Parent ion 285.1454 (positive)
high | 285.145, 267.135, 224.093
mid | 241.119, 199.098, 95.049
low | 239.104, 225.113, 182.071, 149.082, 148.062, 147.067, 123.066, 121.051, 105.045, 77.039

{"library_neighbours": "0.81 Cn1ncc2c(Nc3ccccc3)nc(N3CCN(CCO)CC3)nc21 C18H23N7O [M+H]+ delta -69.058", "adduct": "[M+H]+", "formula": "C14H16N6O", "precursor_ion": "C14H17N6O+", "smiles": "Cn1ncc2c(Nc3ccccc3)nc(NCCO)nc21", "instrument": "Orbitrap ID-X", "collision_energy": "NCE 20/45/60 merged"}
